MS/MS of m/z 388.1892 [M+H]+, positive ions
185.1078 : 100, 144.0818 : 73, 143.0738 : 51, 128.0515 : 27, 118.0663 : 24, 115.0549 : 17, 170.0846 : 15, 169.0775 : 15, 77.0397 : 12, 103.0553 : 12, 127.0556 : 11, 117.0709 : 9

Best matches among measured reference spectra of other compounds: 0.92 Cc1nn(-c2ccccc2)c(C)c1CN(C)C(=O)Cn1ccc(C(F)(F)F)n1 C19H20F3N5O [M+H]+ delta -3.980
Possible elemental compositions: C21H21N7O (+3.0 ppm), C26H23F2N (+5.3 ppm), C22H26FNO4 (-6.9 ppm), C13H29N3O10 (-8.7 ppm), C15H23F6N5 (-9.9 ppm); 79 CHNOPSFCl formulas within 10 ppm
Proposed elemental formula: C21H21N7O
MS2 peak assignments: 185.1078 C12H13N2+; 170.0846 C11H10N2+; 169.0775 C11H9N2+; 128.0515 C9H6N+; 118.0663 C8H8N+; 77.0397 C6H5+
Substructures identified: amide; benzene ring; pyrazole
Candidate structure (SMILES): Cc1nn(-c2ccccc2)c(C)c1CCC(=O)Nc1cccc(-n2cnnn2)c1
What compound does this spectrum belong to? 3-(3,5-dimethyl-1-phenyl-1H-pyrazol-4-yl)-N-[3-(1H-1,2,3,4-tetrazol-1-yl)phenyl]propanamide
Instrument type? Bruker timsTOF Pro 2
Collision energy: 60 eV
Collision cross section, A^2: 187.2
